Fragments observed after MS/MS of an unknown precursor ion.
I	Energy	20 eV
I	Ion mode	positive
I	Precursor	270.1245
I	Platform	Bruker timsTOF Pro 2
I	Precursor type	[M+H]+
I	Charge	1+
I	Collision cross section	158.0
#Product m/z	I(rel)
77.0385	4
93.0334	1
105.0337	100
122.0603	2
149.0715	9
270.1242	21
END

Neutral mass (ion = [M+H]+): 270.1245 - 1.0073 = 269.1172 Da.
Elemental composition C15H15N3O2 (+3.0 ppm, RDBE 10), picked from 18 formulas within 10 ppm.
Major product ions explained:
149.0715 C8H9N2O+, loss of C7H7NO
105.0337 C7H5O+, loss of C8H11N3O; benzoyl
77.0385 C6H5+, loss of C9H11N3O2; phenyl
With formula C15H15N3O2, the structure that explains the spectrum is Cc1noc(C23CC(CN2C(=O)c2ccccc2)C3)n1.
